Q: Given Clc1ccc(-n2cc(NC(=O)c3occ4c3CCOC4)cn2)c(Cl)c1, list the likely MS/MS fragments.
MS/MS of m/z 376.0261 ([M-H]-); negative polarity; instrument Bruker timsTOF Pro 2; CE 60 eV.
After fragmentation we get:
# above 30% of base peak
224.963; 183.973; 169.956
# 5-30%
208.968 [C9H3Cl2N2-]; 188.986; 173.036 [C9H5N2O2-]; 172.990 [C9H2ClN2-]; 147.996; 131.062; 119.013 [C7H3O2-]; 93.036 [C6H5O-]; 90.034 [C6H4N-]
